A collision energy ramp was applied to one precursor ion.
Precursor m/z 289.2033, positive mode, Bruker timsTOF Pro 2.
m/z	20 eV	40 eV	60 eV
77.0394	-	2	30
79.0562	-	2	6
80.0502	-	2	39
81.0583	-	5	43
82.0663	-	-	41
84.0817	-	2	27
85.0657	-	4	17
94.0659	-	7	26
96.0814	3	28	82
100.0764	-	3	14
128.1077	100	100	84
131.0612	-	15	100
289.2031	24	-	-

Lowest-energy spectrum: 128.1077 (C7H14NO+) on top. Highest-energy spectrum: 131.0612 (C8H7N2+) on top.
Adduct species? [M+H]+. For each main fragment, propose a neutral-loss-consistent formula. 131.0612 C8H7N2+; 128.1077 C7H14NO+; 100.0764 C5H10NO+; 96.0814 C6H10N+; 94.0659 C6H8N+; 85.0657 C5H9O+; 84.0817 C5H10N+; 82.0663 C5H8N+. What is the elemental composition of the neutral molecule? C16H24N4O. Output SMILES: COC1CC(CN(C)Cc2ccc3cn[nH]c3c2)N(C)C1.
